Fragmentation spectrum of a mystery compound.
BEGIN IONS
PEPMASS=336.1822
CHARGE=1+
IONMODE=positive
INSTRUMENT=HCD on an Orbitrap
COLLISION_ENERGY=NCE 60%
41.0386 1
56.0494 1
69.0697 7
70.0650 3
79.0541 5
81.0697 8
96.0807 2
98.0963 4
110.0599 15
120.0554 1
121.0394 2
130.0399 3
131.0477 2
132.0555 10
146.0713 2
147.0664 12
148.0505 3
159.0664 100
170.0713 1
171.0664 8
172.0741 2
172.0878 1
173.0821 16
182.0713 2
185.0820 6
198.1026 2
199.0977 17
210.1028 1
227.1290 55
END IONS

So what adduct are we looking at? [M+H]+
Uncharged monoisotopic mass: 335.1746
Parent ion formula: C19H22N5O+
Which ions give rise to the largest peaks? 227.1290 C13H15N4+; 199.0977 C11H11N4+; 159.0664 C8H7N4+
Which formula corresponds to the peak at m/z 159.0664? C8H7N4+
What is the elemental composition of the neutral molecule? C19H21N5O
What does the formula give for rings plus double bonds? 12
Structure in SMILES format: Cc1cc(OCC2CCN(c3ncnc4ncccc34)CC2)ccn1
